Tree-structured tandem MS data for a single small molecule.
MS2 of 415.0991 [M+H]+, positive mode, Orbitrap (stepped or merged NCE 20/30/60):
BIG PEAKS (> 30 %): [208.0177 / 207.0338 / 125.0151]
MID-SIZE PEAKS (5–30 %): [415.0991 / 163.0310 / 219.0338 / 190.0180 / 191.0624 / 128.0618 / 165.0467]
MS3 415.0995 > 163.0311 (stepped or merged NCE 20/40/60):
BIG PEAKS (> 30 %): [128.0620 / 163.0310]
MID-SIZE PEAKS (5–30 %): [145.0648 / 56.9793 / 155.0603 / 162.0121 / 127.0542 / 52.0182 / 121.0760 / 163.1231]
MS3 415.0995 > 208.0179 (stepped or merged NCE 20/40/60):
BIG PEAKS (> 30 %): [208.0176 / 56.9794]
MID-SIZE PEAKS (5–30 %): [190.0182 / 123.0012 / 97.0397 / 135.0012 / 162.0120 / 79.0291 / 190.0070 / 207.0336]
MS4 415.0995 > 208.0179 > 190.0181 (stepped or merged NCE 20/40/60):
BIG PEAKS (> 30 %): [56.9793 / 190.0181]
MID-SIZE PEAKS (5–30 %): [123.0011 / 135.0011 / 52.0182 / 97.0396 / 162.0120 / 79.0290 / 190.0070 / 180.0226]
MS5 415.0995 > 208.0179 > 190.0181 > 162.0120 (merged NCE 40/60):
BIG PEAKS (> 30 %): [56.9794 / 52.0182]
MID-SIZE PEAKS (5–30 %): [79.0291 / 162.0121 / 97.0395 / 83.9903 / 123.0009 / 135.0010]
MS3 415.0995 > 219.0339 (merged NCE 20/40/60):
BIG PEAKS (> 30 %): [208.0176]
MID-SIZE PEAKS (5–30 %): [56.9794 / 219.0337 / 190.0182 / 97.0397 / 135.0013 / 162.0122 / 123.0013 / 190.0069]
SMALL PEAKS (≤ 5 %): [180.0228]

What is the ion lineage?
C20H20ClN4O2S+ -(C10H12N4O2S)-> C10H8Cl+
C20H20ClN4O2S+ -(C11H13ClO)-> C9H7N4OS+
1. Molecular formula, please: C20H19ClN4O2S
2. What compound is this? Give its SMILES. O=C(NCC1(c2cccc(Cl)c2)CCOCC1)c1csc(-c2cnccn2)n1
